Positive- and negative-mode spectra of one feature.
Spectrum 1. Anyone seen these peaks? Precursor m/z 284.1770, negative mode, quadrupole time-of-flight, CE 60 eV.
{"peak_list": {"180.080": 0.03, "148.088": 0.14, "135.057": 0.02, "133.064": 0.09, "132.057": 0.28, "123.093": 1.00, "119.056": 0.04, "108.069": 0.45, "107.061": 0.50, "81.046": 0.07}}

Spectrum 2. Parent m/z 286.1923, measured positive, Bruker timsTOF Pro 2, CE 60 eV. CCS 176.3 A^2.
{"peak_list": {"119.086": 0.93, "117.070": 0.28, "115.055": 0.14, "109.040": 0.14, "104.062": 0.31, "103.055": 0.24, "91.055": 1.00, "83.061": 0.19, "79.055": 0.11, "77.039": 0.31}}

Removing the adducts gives 285.1843 from 284.1770 as [M-H]-; 285.1850 from 286.1923 as [M+H]+.
Predicted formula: C17H23N3O. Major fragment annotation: from the [M-H]- precursor, 148.088 C8H10N3-; 132.057 C7H6N3-; 123.093 C7H11N2-; 108.069 C6H8N2-; 107.061 C6H7N2-. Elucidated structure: Cc1ccc(CNC(=O)c2c(C)n[nH]c2C(C)C)c(C)c1.
